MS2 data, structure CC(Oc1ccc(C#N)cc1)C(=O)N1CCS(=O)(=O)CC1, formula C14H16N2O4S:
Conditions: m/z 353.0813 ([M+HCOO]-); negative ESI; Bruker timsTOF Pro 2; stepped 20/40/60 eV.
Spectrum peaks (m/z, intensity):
#peak_mz | Height | Ion
102.034 | 23 | C7H4N-
102.037 | 9 | 
117.046 | 27 | 
118.031 | 100 | C7H4NO-
144.045 | 31 | C9H6NO-
186.041 | 3 | 
Collision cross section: 179.3
